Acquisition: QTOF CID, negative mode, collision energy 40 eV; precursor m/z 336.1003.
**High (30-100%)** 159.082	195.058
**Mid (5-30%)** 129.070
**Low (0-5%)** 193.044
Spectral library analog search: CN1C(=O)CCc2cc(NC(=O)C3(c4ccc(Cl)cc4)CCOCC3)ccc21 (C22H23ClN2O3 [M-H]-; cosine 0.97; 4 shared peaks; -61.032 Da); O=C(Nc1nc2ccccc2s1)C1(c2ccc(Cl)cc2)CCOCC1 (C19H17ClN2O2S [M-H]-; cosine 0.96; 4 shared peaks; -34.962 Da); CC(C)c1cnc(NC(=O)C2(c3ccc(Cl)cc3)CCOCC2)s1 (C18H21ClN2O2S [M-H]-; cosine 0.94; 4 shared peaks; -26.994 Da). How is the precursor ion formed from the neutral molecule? [M-H]-. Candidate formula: C17H20ClNO4. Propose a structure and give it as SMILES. O=C(O)C1CCN(C(=O)C2(c3ccc(Cl)cc3)CCOCC2)C1.
